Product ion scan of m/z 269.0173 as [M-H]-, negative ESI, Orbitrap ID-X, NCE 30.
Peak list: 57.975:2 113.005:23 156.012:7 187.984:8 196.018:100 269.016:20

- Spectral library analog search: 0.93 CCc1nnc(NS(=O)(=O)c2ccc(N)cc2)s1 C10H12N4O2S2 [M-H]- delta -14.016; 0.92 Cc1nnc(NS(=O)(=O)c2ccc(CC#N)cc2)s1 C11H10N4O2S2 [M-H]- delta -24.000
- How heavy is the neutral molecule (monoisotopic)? 270.0245
- Candidate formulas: C9H10N4O2S2 (+0.2 ppm), C8H10Cl2F2N4 (-1.8 ppm), C17H6N2S (-2.2 ppm), C7H11ClN2O7 (-3.3 ppm), C13H9ClF2O2 (-5.0 ppm); 23 CHNOPSFCl formulas within 5 ppm
- Candidate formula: C9H10N4O2S2
- What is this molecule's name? sulfamethizole
- Please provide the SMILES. Cc1nnc(NS(=O)(=O)c2ccc(N)cc2)s1
